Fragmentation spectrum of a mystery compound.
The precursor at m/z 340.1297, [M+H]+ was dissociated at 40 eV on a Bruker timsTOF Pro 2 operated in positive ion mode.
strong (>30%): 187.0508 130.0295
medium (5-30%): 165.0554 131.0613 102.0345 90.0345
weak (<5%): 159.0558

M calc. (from [M+H]+): 340.1297 - 1.0073 = 339.1224 Da
Tolerance 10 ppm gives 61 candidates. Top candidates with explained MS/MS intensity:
C11H17N9O2S -0.5 ppm, 100%
C18H17N3O4 +1.5 ppm, 100%
C15H18FN3O5 -1.8 ppm, 100%
C13H18ClN7O2 +4.0 ppm, 100%
C12H18N7O3P +4.6 ppm, 100%
Coverage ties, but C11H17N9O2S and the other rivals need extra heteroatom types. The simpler C18H17N3O4 is right (+1.5 ppm; RDBE 12).
The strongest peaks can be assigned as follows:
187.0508 C10H7N2O2+, loss of C8H11NO2
165.0554 C9H9O3+, loss of C9H9N3O
131.0613 C8H7N2+, loss of C10H11NO4
130.0295 C8H4NO+, loss of C10H14N2O3
102.0345 C7H4N+, loss of C11H14N2O4
90.0345 C6H4N+, loss of C12H14N2O4
Fragment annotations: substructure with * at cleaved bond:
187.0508 *C(=O)c1ccccc1-c1nc(C)no1
90.0345 *Nc1ccc(*)cc1
Compound: Cc1noc(-c2ccccc2C(=O)Nc2ccc(OCCO)cc2)n1; Formula: C18H17N3O4
